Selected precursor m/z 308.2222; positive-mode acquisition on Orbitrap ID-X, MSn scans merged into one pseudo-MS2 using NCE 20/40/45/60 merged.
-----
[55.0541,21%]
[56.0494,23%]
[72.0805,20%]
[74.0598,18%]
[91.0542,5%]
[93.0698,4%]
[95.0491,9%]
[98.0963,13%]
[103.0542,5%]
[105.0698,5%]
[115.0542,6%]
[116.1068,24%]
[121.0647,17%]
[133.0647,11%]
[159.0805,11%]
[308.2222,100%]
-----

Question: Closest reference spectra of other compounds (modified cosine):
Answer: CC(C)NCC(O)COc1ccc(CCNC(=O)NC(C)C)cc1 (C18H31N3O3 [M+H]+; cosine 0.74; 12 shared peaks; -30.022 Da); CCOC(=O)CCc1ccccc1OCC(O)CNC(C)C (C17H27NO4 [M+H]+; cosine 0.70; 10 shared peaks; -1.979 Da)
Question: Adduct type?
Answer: [M+H]+
Question: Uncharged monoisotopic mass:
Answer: 307.2147
Question: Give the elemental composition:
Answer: C18H29NO3
Question: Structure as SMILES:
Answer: CC(C)NCC(O)COc1ccc(CCOCC2CC2)cc1
Question: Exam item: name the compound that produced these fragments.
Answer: Levobetaxolol
